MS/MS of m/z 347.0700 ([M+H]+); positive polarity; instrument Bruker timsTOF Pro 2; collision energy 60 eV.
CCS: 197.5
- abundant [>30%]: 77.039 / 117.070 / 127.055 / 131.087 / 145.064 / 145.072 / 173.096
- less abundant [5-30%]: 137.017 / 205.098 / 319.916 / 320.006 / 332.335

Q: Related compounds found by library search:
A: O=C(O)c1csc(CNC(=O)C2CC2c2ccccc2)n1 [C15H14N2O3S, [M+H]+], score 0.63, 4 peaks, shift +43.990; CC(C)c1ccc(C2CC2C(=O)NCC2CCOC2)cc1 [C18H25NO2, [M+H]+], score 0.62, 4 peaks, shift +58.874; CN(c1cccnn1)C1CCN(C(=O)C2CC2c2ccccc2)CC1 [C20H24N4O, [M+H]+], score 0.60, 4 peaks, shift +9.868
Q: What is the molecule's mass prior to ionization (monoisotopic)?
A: 346.0623
Q: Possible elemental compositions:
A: C16H14N2O5S (+1.1 ppm), C11H12ClF5N4O (+2.1 ppm), C10H17Cl2F5N2O (-3.1 ppm), C18H16FO2PS (+10.0 ppm); 122 CHNOPSFCl formulas within 10 ppm
Q: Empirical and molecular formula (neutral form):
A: C16H14N2O5S
Q: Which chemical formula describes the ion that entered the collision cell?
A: C16H15N2O5S+
Q: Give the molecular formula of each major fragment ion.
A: 77.039 C6H5+
Q: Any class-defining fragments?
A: 77.039 = phenyl
Q: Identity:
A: 3-(2,3-dihydro-1-benzofuran-5-yl)-5-[5-(methanesulfonylmethyl)furan-2-yl]-1,2,4-oxadiazole
Q: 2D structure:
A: CS(=O)(=O)Cc1ccc(-c2nc(-c3ccc4c(c3)CCO4)no2)o1
